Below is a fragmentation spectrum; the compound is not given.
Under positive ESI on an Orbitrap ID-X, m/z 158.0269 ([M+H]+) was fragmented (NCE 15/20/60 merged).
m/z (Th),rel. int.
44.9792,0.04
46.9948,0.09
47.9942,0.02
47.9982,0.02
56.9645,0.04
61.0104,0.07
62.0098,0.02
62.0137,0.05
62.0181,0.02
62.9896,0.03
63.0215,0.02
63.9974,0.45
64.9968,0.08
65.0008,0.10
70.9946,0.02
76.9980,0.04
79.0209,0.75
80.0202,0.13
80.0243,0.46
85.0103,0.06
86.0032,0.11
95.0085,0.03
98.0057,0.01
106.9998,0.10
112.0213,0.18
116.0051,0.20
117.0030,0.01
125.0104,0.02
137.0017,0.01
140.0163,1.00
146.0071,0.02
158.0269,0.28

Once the [M+H]+ adduct is accounted for, M = 158.0269 - 1.0073 = 157.0196 Da.
Q: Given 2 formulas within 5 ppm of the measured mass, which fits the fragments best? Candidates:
C6H7NO2S -0.8 ppm, 68%
C4HF2N5 -2.4 ppm, 16%
C6H7NO2S explains m/z 140.0163 as C6H6NOS+, a fragment for which C4HF2N5 has no subformula.
C6H7NO2S is favoured by the fragmentation data (-0.8 ppm; RDBE 4).
The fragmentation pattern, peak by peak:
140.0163 C6H6NOS+, loss of water (H2O)
112.0213 C5H6NS+, loss of formic acid (or H2O + CO) (CH2O2)
The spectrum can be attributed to 3-(1,3-thiazol-4-yl)propanoic acid, C6H7NO2S, O=C(O)CCc1cscn1.
